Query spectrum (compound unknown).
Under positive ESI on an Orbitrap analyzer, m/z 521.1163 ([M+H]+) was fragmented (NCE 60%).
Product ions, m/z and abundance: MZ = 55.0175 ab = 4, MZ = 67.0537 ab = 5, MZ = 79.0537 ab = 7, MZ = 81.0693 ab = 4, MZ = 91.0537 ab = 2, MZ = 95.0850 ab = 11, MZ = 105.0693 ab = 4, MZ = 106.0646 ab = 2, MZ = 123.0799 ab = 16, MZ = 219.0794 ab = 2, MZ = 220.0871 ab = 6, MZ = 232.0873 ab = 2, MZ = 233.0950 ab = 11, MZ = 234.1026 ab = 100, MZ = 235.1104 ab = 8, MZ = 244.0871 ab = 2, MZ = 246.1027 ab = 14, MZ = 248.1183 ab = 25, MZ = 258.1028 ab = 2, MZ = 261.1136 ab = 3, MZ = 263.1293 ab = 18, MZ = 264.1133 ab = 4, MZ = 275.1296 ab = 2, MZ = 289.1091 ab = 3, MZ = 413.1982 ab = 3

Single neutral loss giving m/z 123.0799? C18H15BrN4O2. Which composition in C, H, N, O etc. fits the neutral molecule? C26H25BrN4O3. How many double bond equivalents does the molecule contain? 16. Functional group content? carboxylic acid, ketone, aniline nitrogen, benzene ring, pyridine. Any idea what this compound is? Zaurategrast. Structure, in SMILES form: BrC1=C(NC(Cc2ccc(Nc3nccc4ccncc34)cc2)C(=O)O)C2(CCCCC2)C1=O.
